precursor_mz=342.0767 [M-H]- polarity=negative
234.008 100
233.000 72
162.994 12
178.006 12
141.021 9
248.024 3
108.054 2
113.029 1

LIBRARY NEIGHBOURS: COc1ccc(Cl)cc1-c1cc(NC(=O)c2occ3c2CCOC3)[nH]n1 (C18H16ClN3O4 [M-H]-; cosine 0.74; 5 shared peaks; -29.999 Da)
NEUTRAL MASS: 343.0836
FORMULA: C16H14ClN5O2
PRECURSOR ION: C16H13ClN5O2-
FRAGMENTS: 234.008 C10H5ClN3O2-; 233.000 C10H4ClN3O2-; 178.006 C9H5ClNO-
RDBE: 12
SMILES: COc1ccc(Cl)cc1-c1cc(NC(=O)c2ccnc(C)n2)[nH]n1
INSTRUMENT: Bruker timsTOF Pro 2
COLLISION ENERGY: 60 eV
CCS: 187.0
